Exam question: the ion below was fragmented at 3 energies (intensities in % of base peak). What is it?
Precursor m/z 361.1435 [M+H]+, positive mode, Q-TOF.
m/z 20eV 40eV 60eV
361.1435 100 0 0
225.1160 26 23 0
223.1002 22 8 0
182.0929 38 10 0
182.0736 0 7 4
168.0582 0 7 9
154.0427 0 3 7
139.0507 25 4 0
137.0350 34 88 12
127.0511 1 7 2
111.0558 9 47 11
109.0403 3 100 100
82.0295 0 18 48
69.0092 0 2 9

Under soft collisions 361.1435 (C18H22ClN4O2+) leads; under hard collisions 109.0403 (C5H5N2O+) leads.
What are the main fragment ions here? 225.1160 C12H18ClN2+, 223.1002 C12H16ClN2+, 182.0929 C8H12N3O2+, 139.0507 C6H7N2O2+, 137.0350 C6H5N2O2+, 111.0558 C5H7N2O+, 109.0403 C5H5N2O+, 82.0295 C4H4NO+. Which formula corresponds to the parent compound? C18H21ClN4O2. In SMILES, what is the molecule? c1(C)c(Cl)cccc1N1CCCN(C(=O)Cn2cccnc2=O)CC1. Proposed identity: 1-{2-[4-(3-chloro-2-methylphenyl)-1,4-diazepan-1-yl]-2-oxoethyl}-1,2-dihydropyrimidin-2-one.
